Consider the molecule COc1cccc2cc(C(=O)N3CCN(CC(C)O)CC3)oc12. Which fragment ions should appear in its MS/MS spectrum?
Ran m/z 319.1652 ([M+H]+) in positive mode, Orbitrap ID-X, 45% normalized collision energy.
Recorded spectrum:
84.081 3
119.049 3
127.123 3
175.039 100
218.081 47
229.073 3
244.097 28
258.112 12
276.123 20
301.155 2
